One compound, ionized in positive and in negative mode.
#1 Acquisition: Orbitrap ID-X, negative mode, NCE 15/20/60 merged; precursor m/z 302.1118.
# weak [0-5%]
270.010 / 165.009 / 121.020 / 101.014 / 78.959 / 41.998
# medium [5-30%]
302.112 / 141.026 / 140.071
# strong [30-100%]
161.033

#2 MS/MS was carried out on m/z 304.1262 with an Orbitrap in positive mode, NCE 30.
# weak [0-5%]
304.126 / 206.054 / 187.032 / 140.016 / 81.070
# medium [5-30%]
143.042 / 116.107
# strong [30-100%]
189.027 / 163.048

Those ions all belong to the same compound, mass 303.1191 from 302.1118 as [M-H]-, 303.1189 from 304.1262 as [M+H]+.
1. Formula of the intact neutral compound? C13H16F3N3O2
2. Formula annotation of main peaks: from the [M-H]- precursor, 161.033 C6H4F3N2-; 141.026 C6H3F2N2-; 140.071 C7H10NO2-
3. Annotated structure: O=C(Nc1ccc(C(F)(F)F)nc1)NC1(CO)CCCC1
